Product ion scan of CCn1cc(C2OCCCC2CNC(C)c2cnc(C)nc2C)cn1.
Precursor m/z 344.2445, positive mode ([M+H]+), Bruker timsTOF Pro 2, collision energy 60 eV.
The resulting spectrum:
mz = [181.1341,137.1071,135.0920,109.0765,108.0804,107.0612,96.0811,94.0654,93.0578,81.0573,81.0451,80.0492,78.0338,77.0385,67.0546,65.0388]
I = [0.09,0.06,1.00,0.10,0.05,0.03,0.05,0.35,0.05,0.06,0.05,0.06,0.02,0.08,0.08,0.02]
annotation = ["C10H17N2O+","C8H13N2+","C8H11N2+","C6H9N2+","C7H10N+","C6H7N2+","C6H10N+","C6H8N+","C6H7N+","C5H7N+","C4H5N2+","C5H6N+","C5H4N+","C6H5+","C5H7+","C5H5+"]
